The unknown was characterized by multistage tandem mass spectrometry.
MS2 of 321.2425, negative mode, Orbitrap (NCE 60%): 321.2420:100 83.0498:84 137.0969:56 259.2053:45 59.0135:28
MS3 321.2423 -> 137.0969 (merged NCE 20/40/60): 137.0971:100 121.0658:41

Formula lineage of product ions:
C20H33O3- -(C11H20O2)-> C9H13O-
{"adduct": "[M-H]-", "formula": "C20H34O3", "smiles": "C=C1CCC2C(C)(C)CC(O)CC2(C)C1CCC(C)CC(=O)O"}
